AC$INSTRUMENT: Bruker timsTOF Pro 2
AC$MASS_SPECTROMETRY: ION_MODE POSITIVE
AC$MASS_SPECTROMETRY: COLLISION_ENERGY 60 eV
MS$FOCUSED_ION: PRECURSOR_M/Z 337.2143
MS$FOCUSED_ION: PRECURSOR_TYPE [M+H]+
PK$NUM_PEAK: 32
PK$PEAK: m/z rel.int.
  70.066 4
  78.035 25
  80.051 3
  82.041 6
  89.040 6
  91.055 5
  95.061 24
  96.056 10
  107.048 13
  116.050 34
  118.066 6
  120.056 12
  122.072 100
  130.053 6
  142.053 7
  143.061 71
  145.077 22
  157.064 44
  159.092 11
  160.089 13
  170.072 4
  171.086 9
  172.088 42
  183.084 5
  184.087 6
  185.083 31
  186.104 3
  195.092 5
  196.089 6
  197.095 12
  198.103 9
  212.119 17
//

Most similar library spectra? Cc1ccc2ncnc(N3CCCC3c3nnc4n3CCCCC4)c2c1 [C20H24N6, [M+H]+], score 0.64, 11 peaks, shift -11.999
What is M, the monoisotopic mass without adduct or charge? 336.2062
Suggest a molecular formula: C19H24N6
Can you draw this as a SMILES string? Cc1cccc2c(N3CCCC3c3nncn3CC(C)C)ncnc12
